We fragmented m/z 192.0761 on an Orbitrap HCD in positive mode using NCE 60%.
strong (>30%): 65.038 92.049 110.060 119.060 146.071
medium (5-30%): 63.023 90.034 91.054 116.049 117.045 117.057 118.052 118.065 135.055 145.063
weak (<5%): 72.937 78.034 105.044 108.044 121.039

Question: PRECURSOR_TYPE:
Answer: [M+H]+
Question: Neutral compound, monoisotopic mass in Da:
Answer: 191.0695
Question: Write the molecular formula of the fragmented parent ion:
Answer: C9H10N3O2+
Question: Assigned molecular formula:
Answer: C9H9N3O2
Question: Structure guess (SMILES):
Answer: Cc1cnc2c(cnn2CC(=O)O)c1
